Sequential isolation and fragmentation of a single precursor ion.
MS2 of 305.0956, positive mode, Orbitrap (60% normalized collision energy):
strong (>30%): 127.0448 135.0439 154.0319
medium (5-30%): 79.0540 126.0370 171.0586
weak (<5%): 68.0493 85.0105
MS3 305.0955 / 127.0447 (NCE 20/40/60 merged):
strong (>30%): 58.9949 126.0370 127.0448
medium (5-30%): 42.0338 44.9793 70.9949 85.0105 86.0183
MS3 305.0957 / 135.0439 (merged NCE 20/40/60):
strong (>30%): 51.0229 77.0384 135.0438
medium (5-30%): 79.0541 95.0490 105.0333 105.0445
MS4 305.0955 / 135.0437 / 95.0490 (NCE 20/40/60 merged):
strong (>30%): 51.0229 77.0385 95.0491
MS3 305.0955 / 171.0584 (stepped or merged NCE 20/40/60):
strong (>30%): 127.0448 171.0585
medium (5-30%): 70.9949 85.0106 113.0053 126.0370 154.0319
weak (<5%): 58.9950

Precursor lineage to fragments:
C15H17N2O3S+, minus C9H8NO3 gives C6H9NS+
C15H17N2O3S+, minus C7H10N2OS gives C8H7O2+, minus C2O gives C6H7O+
C15H17N2O3S+, minus C8H6O2 gives C7H11N2OS+
adduct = [M+H]+
formula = C15H16N2O3S
smiles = Cc1nc(C)c(CC(=O)NCc2ccc3c(c2)OCO3)s1
